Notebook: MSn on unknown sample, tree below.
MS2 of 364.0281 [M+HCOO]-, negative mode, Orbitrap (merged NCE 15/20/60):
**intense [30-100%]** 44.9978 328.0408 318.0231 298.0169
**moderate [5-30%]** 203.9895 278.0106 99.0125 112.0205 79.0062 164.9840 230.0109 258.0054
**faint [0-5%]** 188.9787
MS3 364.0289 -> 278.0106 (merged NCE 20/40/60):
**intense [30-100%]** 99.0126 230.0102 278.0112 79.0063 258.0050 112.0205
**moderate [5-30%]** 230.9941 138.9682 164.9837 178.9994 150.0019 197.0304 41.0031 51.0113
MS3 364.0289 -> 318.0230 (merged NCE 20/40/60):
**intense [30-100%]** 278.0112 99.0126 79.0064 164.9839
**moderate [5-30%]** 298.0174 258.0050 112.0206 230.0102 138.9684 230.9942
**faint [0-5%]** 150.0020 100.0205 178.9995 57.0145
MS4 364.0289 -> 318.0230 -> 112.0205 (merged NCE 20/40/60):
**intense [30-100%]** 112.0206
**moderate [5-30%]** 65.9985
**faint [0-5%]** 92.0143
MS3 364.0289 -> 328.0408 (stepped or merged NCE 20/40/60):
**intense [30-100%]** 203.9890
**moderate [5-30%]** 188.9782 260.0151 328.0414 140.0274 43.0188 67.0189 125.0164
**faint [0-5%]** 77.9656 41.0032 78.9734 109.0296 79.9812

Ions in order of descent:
C14H13F3NO3S2- -(CH2O2)-> C13H11F3NOS2- -(C8H8F2S2)-> C5H3FNO-
FORMULA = C13H12F3NOS2
NAME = N-({[3,3'-bithiophene]-5-yl}methyl)-4,4,4-trifluorobutanamide
SMILES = c1(-c2ccsc2)csc(CNC(=O)CCC(F)(F)F)c1
